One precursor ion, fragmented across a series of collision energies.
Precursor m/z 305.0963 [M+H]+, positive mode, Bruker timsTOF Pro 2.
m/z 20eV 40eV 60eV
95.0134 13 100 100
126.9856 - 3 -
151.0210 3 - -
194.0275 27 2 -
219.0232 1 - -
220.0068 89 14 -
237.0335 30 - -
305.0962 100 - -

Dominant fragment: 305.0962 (C15H17N2O3S+) at low energy, 95.0134 (C5H3O2+) at high energy.
Main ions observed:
237.0335 C10H9N2O3S+; 220.0068 C10H6NO3S+; 194.0275 C9H8NO2S+; 95.0134 C5H3O2+
Anyone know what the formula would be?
C15H16N2O3S
Enter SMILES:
O=C(Nc1ccc(C(=O)NCC2CCC2)s1)c1ccco1
